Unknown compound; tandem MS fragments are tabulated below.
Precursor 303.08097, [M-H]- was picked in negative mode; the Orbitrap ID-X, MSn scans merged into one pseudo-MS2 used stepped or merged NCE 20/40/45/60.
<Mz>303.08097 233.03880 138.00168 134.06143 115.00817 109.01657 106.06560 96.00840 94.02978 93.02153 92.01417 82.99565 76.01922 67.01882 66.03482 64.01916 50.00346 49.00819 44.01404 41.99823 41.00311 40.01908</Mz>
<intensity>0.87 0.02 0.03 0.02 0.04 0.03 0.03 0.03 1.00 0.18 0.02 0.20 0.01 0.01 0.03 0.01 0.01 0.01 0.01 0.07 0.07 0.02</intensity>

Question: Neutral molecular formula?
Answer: C15H16N2O3S
Question: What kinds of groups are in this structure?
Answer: amide, pyridine, thiophene
Question: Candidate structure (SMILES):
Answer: O=C(NCc1cccs1)c1ccnc(OC2CCOC2)c1
